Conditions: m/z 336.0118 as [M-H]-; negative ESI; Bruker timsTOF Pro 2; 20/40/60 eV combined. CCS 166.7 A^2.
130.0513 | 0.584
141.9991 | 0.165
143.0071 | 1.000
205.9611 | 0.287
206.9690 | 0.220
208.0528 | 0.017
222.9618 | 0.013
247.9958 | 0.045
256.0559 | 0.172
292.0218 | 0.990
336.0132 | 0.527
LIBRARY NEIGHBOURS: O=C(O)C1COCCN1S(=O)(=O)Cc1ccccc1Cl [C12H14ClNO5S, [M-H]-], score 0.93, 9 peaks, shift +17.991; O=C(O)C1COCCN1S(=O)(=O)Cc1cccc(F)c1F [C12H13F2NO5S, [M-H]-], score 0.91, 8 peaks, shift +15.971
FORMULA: C12H13ClFNO5S
SMILES: c1(F)ccc(Cl)c(CS(=O)(=O)N2CCOCC2C(=O)O)c1
